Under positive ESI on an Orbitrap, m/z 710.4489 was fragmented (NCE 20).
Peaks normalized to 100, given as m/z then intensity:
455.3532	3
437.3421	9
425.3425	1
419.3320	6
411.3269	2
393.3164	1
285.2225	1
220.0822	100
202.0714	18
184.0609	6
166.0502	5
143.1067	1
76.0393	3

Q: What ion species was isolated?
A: [M+H]+
Q: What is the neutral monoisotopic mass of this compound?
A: 709.4401
Q: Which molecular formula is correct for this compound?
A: C38H63NO11
Q: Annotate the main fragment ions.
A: 437.3421 C30H45O2+, 220.0822 C8H14NO6+, 202.0714 C8H12NO5+, 184.0609 C8H10NO4+, 166.0502 C8H8NO3+
Q: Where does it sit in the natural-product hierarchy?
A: Terpenoids; Triterpenoids; Lanostane, Tirucallane and Euphane triterpenoids
Q: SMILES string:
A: CC(O)(CC(=O)NCC(=O)O)CC(=O)OC1C(O)CC2(C)C3=C(CCC2C1(C)C)C1(C)CCC(C(CO)CCC(O)C(C)(C)O)C1(C)C(O)C3
Q: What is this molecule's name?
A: Fasciculic acid C
